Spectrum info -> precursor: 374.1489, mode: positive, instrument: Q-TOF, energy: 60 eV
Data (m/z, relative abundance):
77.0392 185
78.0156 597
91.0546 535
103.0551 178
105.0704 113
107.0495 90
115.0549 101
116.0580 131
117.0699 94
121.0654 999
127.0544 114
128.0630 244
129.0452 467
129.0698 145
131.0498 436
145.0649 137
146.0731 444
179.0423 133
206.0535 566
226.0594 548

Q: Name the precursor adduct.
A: [M+H]+
Q: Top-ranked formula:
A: C20H18F3N3O
Q: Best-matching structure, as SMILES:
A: c12ccccc1nc(C(F)(F)F)nc2N1CC(Cc2ccc(OC)cc2)C1
